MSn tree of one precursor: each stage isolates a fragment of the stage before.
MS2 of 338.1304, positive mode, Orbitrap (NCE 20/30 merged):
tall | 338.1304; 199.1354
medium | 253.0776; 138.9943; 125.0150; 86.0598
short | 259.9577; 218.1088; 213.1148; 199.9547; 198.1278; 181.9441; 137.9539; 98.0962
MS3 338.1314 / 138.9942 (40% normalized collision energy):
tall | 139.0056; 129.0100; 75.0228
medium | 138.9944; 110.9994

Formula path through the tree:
C21H21ClNO+, minus C14H17N gives C7H4ClO+
adduct: [M+H]+
formula: C21H20ClNO
smiles: O=C(C1=C(N2CCCC2)CCc2ccccc21)c1ccccc1Cl
name: (2-chlorophenyl)[2-(1-pyrrolidinyl)-3,4-dihydro-1-naphthalenyl]methanone
